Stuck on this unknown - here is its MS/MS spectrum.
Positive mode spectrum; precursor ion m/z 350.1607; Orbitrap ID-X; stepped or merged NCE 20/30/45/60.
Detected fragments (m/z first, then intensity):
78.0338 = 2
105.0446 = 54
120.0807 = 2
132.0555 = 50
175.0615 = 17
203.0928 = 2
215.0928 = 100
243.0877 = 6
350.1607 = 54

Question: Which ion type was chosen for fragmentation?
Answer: [M+H]+
Question: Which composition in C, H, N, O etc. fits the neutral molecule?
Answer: C19H19N5O2
Question: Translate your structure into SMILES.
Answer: n1(CC(=O)Nc2ccccc2C)nc(-c2cccnc2)n(C2CC2)c1=O
